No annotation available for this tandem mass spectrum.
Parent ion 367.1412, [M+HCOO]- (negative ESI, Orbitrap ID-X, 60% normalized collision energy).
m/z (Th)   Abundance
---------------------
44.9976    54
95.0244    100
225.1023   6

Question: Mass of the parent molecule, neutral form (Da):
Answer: 322.1430
Question: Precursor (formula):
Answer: C19H19N4O4-
Question: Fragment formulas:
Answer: 225.1023 C14H13N2O-
Question: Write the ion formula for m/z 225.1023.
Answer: C14H13N2O-
Question: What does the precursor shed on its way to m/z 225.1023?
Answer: C5H6N2O3
Question: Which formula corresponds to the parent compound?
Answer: C18H18N4O2
Question: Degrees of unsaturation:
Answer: 12
Question: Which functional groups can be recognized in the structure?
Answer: amide, benzene ring, indole, pyrrolidine
Question: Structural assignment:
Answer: c1(CC(=O)N2CCC(Oc3cnccn3)C2)c[nH]c2ccccc12
